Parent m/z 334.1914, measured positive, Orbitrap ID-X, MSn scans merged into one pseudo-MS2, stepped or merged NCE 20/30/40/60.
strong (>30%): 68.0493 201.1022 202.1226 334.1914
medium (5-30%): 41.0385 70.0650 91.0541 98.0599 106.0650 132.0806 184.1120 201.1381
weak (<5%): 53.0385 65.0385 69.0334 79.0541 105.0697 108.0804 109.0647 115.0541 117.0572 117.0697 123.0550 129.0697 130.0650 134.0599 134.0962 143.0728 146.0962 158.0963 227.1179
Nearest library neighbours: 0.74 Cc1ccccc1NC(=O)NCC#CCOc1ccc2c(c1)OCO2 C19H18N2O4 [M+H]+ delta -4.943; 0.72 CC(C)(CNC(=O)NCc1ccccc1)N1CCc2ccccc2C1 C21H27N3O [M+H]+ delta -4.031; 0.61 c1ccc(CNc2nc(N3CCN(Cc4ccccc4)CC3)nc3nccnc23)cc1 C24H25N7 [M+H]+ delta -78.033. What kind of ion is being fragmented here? [M+H]+. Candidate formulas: C21H23N3O (0.0 ppm), C15H28ClF4N (-1.6 ppm), C10H26ClF2N7O (-4.3 ppm); 13 CHNOPSFCl formulas within 5 ppm. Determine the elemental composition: C21H23N3O. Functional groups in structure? tertiary amine, urea, benzene ring, alkyne. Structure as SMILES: Cc1ccccc1NC(=O)NCC#CCN1CCc2ccccc2C1.
